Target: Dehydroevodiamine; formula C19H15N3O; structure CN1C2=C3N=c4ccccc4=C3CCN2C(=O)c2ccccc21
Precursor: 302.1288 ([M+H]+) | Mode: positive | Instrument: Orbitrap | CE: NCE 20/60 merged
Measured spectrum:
m/z: 272.0821; Int: 22 C17H10N3O+
m/z: 286.0976; Int: 668 C18H12N3O+
m/z: 287.1054; Int: 108 C18H13N3O+
m/z: 302.1287; Int: 1000 C19H16N3O+
